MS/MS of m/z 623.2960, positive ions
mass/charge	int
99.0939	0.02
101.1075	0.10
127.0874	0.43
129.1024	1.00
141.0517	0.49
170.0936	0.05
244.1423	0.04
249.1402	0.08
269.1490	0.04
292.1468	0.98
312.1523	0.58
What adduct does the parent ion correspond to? [2M+H]+. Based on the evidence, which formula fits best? C15H19F2N3O2. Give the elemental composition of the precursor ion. C30H39F4N6O4+. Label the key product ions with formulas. 312.1523 C15H20F2N3O2+, 249.1402 C14H18FN2O+, 129.1024 C6H13N2O+, 127.0874 C6H11N2O+, 101.1075 C5H13N2+. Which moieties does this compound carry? lactam, urea, benzene ring, piperazine. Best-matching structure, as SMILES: CC1CN(C(=O)NCc2ccc(C(F)F)cc2)CC(=O)N1C. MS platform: Bruker timsTOF Pro 2. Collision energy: 40 eV. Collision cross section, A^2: 230.8.
